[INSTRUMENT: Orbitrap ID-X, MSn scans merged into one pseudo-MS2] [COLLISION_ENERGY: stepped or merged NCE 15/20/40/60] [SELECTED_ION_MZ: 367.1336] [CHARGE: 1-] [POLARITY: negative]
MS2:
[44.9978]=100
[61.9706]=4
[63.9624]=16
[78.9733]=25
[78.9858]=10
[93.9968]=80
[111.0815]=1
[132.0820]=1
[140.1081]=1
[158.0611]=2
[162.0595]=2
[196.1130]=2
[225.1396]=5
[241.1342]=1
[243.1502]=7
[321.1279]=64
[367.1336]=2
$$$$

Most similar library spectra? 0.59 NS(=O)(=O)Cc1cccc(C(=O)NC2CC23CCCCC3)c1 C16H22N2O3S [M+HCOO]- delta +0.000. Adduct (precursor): [M+HCOO]-. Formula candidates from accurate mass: C16H22N2O3S (+0.9 ppm), C15H24ClFO4 (+2.1 ppm), C11H22F4N2O2S (+4.9 ppm); 23 CHNOPSFCl formulas within 5 ppm. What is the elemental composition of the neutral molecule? C16H22N2O3S. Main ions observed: 321.1279 C16H21N2O3S-, 93.9968 CH4NO2S-, 78.9858 CH3O2S-, 78.9733 HNO2S-, 63.9624 O2S-. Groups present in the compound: amide; sulfonamide; benzene ring; piperidine. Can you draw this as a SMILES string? CS(=O)(=O)N1CCC(C(=O)NC2(c3ccccc3)CC2)CC1.
